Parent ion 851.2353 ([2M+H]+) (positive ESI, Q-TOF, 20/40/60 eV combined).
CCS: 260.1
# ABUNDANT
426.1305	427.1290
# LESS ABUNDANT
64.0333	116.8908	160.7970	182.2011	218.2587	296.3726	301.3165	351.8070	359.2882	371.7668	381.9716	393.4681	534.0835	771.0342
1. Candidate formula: C18H18F3N5O2S
2. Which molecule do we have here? 4-[(3-{5H,6H,7H-pyrrolo[2,1-c][1,2,4]triazol-3-yl}piperidin-1-yl)sulfonyl]-2-(trifluoromethyl)benzonitrile
3. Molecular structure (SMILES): FC(F)(F)c1cc(S(=O)(=O)N2CCCC(c3nnc4n3CCC4)C2)ccc1C#N
